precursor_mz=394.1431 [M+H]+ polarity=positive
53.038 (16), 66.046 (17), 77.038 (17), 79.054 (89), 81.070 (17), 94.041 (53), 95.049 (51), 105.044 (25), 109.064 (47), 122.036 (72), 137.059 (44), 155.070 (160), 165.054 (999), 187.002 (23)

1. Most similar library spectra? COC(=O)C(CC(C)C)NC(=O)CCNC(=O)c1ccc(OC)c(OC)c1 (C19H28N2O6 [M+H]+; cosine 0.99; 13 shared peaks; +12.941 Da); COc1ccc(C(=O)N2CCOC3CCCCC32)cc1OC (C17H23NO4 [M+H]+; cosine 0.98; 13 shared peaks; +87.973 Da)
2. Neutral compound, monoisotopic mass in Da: 393.1358
3. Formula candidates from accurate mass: C18H23N3O5S (0.0 ppm), C13H22Cl2FN9 (-0.3 ppm), C21H20ClN5O (+0.5 ppm); 69 CHNOPSFCl formulas within 5 ppm
4. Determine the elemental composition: C18H23N3O5S
5. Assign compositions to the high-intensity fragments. 165.054 C9H9O3+; 95.049 C6H7O+; 79.054 C6H7+
6. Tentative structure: COc1ccc(C(=O)N2CCC(S(=O)(=O)c3nccn3C)CC2)cc1OC
7. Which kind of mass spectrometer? Orbitrap ID-X
8. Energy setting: NCE 60%
